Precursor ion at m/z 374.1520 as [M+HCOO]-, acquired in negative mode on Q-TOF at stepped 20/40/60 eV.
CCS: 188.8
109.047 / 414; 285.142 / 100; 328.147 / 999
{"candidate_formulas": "C18H20FN3O2 (-0.5 ppm), C13H21ClFN7 (+2.1 ppm), C14H26ClF2NO3 (-9.5 ppm); 40 CHNOPSFCl formulas within 10 ppm", "formula": "C18H20FN3O2", "fragments": "328.147 C18H19FN3O2-; 285.142 C17H18FN2O-; 109.047 C7H6F-", "name": "2-({2-[2-(3-fluorophenyl)acetamido]ethyl}amino)-2-phenylacetamide", "smiles": "NC(=O)C(NCCNC(=O)Cc1cccc(F)c1)c1ccccc1"}
